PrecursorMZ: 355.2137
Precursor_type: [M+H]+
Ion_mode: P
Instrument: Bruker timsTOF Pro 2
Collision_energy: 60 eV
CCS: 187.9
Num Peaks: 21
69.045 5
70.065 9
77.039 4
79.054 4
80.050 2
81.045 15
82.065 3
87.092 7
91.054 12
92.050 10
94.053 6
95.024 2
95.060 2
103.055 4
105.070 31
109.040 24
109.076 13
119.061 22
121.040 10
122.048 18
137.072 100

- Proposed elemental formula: C20H26N4O2
- Annotated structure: CC(C)c1[nH]ncc1C(=O)NC1CCN(C(=O)CCc2ccccc2)C1
